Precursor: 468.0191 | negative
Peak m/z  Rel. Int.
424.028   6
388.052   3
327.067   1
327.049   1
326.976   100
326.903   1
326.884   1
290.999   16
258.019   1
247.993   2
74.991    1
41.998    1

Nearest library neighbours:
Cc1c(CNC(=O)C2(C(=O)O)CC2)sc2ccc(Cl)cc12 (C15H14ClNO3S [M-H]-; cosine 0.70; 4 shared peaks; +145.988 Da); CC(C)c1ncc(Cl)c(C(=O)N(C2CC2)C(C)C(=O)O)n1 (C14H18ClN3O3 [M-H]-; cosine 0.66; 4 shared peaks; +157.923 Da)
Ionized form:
[M-H]-
Chemical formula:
C19H17Cl2N3O5S
Label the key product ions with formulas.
424.028 C18H16Cl2N3O3S-
Structural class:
Amino acids, peptides, and analogues
Structure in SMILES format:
Cc1onc(-c2c(Cl)cccc2Cl)c1C(=O)NC1C(=O)N2C1SC(C)(C)C2C(=O)O
Compound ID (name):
dicloxacillin
Which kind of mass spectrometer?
Orbitrap ID-X
CE:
15% (normalized)
